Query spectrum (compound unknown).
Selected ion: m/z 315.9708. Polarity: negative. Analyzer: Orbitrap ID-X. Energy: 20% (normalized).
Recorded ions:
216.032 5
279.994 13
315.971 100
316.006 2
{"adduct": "[M-H]-", "formula": "C11H9Cl2N3O2S", "smiles": "NS(=O)(=O)c1cccnc1Nc1cccc(Cl)c1Cl", "name": "2-(2,3-dichloroanilino)-3-pyridinesulfonamide"}
